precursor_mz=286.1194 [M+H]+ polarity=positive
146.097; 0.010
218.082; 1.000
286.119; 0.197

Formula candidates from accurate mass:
C15H15N3O3 (+2.7 ppm), C11H21ClFNO4 (-7.7 ppm), C8H12FN9O2 (+8.2 ppm); 29 CHNOPSFCl formulas within 10 ppm
From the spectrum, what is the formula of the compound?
C15H15N3O3
Main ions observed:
218.082 C12H12NO3+
Suggested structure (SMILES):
O=C(O)C1CC(=O)N(c2cccc(Cn3cccn3)c2)C1
Which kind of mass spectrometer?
Bruker timsTOF Pro 2
Energy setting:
20 eV
Collision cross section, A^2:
162.5
